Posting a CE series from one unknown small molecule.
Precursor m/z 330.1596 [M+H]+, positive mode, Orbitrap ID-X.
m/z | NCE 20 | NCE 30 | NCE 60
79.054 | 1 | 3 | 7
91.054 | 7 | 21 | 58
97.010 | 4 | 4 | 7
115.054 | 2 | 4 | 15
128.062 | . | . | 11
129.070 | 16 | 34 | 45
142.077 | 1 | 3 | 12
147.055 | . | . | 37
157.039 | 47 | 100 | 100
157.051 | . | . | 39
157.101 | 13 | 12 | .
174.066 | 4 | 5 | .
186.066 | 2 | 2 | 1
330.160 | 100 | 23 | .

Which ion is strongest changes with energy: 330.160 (C21H20N3O+) at the low end, 157.039 (C9H5N2O+) at the high end.
1. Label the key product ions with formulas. 157.101 C12H13+, 157.039 C9H5N2O+, 142.077 C11H10+, 129.070 C10H9+, 128.062 C10H8+, 115.054 C9H7+, 91.054 C7H7+
2. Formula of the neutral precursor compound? C21H19N3O
3. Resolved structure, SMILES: c1cnc2ccc(C(=O)N3CC4(CC(c5ccccc5)C4)C3)cc2n1
